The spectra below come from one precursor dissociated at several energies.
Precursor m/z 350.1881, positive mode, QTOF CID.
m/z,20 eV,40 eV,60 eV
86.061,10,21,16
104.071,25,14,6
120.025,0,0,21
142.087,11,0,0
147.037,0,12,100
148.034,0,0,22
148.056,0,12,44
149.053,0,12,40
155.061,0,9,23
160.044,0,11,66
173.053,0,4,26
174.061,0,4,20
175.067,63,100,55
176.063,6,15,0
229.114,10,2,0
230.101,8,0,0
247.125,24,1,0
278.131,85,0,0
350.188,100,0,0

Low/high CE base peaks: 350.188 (C18H25FN3O3+) / 147.037 (C8H4FN2+).
Adduct	[M+H]+
Fragments	278.131 C14H17FN3O2+, 247.125 C14H16FN2O+, 229.114 C14H14FN2+, 175.067 C10H8FN2+, 174.061 C10H7FN2+, 173.053 C10H6FN2+, 160.044 C9H5FN2+, 149.053 C8H6FN2+
Formula	C18H24FN3O3
Smiles	O=C(COCC1CN(c2ccc(F)cc2C#N)CC(C)(C)O1)N(C)C
Name	2-{[4-(2-cyano-4-fluorophenyl)-6,6-dimethylmorpholin-2-yl]methoxy}-N,N-dimethylacetamide
